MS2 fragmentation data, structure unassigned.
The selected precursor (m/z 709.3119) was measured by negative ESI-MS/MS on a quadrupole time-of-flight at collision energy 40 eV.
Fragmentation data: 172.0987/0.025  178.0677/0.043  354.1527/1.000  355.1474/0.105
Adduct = [2M-H]-
Neutral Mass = 355.1595
Precursor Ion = C36H45F4N2O8-
Fragments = 354.1527 C18H22F2NO4-; 178.0677 C10H9FNO-
Formula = C18H23F2NO4
Rdbe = 7
Groups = carboxylic acid; amide; benzene ring; aryl fluoride
Smiles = O=C(CCCc1c(F)cccc1F)NCC(C(=O)O)C1CCOCC1
Name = 3-[4-(2,6-difluorophenyl)butanamido]-2-(oxan-4-yl)propanoic acid
